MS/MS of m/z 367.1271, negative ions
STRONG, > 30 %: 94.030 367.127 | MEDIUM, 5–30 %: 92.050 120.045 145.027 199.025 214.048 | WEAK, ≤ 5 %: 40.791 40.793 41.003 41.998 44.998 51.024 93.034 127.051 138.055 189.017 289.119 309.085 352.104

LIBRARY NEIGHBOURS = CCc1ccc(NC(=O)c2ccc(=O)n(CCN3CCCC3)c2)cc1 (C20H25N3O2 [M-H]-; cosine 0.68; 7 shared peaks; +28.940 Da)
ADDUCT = [M-H]-
FORMULA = C18H19F3N2O3
FRAGMENTS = 199.025 C9H4F3NO-; 145.027 C7H4F3-; 120.045 C7H6NO-; 94.030 C5H4NO-; 92.050 C6H6N-
DIAGNOSTIC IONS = 41.998 = cyanate
GROUPS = amide; methoxy; benzene ring; pyridine; trifluoromethyl
SMILES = COCCn1cc(C(=O)NC(C)c2cccc(C(F)(F)F)c2)ccc1=O
INSTRUMENT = Orbitrap ID-X
COLLISION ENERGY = merged NCE 20/30/45/60
